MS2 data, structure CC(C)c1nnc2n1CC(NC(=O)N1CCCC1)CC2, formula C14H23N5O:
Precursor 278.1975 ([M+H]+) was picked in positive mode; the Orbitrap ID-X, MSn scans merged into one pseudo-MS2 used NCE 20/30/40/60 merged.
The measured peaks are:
mz	abundance	label
55.0543	6	C4H7+
72.0808	4	C4H10N+
98.0601	3	C5H8NO+
110.0712	5	C5H8N3+
125.0947	19	C6H11N3+
138.1027	3	C7H12N3+
148.0869	5	C8H10N3+
164.1184	18	C9H14N3+
191.0928	19	C9H11N4O+
192.1007	5	C9H12N4O+
207.1242	100	C10H15N4O+
278.1979	50	C14H24N5O+
